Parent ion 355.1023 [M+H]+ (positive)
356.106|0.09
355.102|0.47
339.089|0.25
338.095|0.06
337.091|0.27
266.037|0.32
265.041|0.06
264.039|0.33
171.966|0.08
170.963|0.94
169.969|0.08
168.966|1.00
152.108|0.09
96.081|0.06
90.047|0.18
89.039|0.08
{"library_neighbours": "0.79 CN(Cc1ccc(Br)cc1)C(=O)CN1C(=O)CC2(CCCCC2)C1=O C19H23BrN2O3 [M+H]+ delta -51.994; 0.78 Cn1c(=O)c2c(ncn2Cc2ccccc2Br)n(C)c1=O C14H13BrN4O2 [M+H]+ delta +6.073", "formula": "C16H23BrN2O2", "smiles": "C(=O)(CC1(O)CCCN(Cc2ccccc2Br)C1)N(C)C", "instrument": "Bruker timsTOF Pro 2", "collision_energy": "20/40/60 eV combined", "ccs": "170.3"}
